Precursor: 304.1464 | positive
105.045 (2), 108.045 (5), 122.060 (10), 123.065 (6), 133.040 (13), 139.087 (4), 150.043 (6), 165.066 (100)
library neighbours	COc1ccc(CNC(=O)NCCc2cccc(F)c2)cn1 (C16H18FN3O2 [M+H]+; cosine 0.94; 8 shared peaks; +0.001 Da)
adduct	[M+H]+
neutral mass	303.1383
candidate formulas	C8H20ClF2N7O (+1.8 ppm), C16H18FN3O2 (+2.7 ppm), C13H22ClF4N (+4.7 ppm), C8H22FN5O4S (+4.8 ppm), C11H19ClFN7 (+5.5 ppm); 27 CHNOPSFCl formulas within 10 ppm
formula	C16H18FN3O2
fragments	165.066 C8H9N2O2+; 150.043 C7H6N2O2+; 139.087 C7H11N2O+; 133.040 C7H5N2O+; 122.060 C7H8NO+; 108.045 C6H6NO+
smiles	COc1ccc(CNC(=O)NCCc2ccc(F)cc2)cn1
instrument	Bruker timsTOF Pro 2
collision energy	40 eV
ccs	161.6
